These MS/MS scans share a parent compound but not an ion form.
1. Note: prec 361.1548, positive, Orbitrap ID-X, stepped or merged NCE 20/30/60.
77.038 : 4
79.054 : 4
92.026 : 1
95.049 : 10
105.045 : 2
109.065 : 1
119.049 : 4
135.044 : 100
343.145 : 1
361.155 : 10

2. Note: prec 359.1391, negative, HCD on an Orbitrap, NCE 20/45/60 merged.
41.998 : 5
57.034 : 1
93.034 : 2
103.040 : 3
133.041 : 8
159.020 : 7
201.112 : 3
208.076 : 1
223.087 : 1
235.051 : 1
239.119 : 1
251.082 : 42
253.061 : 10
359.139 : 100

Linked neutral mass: 360.1475 from 361.1548 as [M+H]+, 360.1464 from 359.1391 as [M-H]-
Anyone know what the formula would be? C22H20N2O3. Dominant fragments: from the [M+H]+ precursor, 135.044 C8H7O2+, 119.049 C8H7O+, 95.049 C6H7O+, 79.054 C6H7+, 77.038 C6H5+. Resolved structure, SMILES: COc1ccccc1C(=O)Nc1cccc(NC(=O)c2cccc(C)c2)c1.
